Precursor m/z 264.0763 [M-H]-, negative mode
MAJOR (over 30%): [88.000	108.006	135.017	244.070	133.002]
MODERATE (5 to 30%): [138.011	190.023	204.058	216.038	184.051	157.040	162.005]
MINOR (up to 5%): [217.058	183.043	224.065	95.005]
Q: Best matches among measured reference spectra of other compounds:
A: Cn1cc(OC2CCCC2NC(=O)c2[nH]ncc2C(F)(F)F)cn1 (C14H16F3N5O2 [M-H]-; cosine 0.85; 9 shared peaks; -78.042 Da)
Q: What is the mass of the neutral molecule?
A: 265.0838
Q: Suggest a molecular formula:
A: C10H11F4N3O
Q: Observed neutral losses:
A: FH (hydrogen fluoride) to 244.070
Q: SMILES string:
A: O=C(c1[nH]ncc1C(F)(F)F)N1CCC(F)CC1
Q: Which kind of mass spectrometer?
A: Bruker timsTOF Pro 2
Q: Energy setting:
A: 40 eV
Q: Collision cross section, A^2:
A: 161.8
